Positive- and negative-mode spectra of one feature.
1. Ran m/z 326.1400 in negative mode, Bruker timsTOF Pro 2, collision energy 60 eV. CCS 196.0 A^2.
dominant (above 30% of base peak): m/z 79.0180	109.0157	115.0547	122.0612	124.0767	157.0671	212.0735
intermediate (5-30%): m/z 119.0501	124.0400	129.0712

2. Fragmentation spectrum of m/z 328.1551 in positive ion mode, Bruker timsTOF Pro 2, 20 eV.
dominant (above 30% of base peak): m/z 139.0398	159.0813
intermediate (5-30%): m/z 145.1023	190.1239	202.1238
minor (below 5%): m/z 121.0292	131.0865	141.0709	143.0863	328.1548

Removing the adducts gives 327.1473 from 326.1400 as [M-H]-; 327.1478 from 328.1551 as [M+H]+.
Formula	C19H21NO4
Fragments	from the [M+H]+ precursor, 202.1238 C13H16NO+; 190.1239 C12H16NO+; 159.0813 C11H11O+; 139.0398 C7H7O3+; 131.0865 C10H11+
Smiles	c1(CN(C)C(=O)C2CC2c2ccccc2C)cc(C(=O)O)c(C)o1
Name	2-methyl-5-({N-methyl-1-[2-(2-methylphenyl)cyclopropyl]formamido}methyl)furan-3-carboxylic acid
